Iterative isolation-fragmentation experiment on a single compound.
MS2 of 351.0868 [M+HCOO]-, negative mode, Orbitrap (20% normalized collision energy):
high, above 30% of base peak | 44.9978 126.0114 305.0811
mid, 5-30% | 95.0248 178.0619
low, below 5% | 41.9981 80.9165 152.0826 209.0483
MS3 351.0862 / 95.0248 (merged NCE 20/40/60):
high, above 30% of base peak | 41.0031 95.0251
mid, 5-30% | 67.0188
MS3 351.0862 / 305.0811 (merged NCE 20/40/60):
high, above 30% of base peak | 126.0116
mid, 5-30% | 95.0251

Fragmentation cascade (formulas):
C15H16ClN4O4-, minus C11H13ClN2O3 gives C4H3N2O-
C15H16ClN4O4-, minus CH2O2 gives C14H14ClN4O2-
Formula: C14H15ClN4O2
Smiles: O=C(NCCCn1ncccc1=O)Nc1ccc(Cl)cc1
